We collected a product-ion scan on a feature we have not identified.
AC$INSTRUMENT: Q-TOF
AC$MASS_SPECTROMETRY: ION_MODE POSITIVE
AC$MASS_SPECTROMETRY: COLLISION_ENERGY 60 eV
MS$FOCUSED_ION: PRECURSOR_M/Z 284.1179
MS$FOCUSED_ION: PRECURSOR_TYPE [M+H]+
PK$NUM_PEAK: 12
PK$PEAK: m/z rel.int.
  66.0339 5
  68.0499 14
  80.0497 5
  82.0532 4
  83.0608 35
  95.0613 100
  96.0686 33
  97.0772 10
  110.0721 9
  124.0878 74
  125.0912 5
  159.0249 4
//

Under [M+H]+, neutral M equals 284.1179 - 1.0073 = 283.1106 Da.
Of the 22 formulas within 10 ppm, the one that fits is C11H17N5O2S (+1.2 ppm, RDBE 6).
How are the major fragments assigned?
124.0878 C6H10N3+, loss of C5H8N2O2S
97.0772 C5H9N2+, loss of C6H9N3O2S
96.0686 C5H8N2+, loss of C6H10N3O2S
95.0613 C5H7N2+, loss of C6H11N3O2S
83.0608 C4H7N2+, loss of C7H11N3O2S
What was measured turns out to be Cc1n[nH]c(C)c1S(=O)(=O)N(C)Cc1cnn(C)c1, i.e. C11H17N5O2S.
